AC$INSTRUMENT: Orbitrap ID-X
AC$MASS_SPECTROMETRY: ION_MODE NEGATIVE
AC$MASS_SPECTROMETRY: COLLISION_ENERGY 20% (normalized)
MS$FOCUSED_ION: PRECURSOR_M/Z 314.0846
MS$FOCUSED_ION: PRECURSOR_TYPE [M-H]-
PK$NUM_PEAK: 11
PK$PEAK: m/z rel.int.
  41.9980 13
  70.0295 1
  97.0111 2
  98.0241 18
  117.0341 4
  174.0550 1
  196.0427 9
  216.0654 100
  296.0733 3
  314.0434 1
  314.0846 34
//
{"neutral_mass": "315.0929", "formula": "C17H17NO3S", "precursor_ion": "C17H16NO3S-", "fragments": "216.0654 C12H10NO3-, 98.0241 C4H4NO2-, 41.9980 CNO-", "rdbe": "10", "smiles": "CC(O)(CNC(=O)c1cc2ccccc2o1)Cc1ccsc1", "name": "N-[2-hydroxy-2-methyl-3-(thiophen-3-yl)propyl]-1-benzofuran-2-carboxamide"}
